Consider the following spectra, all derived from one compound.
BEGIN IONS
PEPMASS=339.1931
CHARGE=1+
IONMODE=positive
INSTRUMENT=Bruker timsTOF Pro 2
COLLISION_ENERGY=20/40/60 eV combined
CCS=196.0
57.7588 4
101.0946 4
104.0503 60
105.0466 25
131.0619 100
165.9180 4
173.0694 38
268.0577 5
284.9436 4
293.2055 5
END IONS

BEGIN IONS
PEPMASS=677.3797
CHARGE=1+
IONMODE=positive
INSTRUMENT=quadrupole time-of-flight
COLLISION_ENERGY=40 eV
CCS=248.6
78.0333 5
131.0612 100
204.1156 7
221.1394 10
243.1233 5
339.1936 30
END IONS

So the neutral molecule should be 338.1858 from 339.1931 as [M+H]+; 338.1862 from 677.3797 as [2M+H]+.
{"formula": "C18H22N6O", "fragments": "from the [2M+H]+ precursor, 339.1936 C18H23N6O+, 243.1233 C13H15N4O+, 221.1394 C11H17N4O+, 131.0612 C8H7N2+, 78.0333 C5H4N+", "smiles": "N1C(=O)CCC(NCc2cnn3ccccc23)C1c1ccnn1CC"}
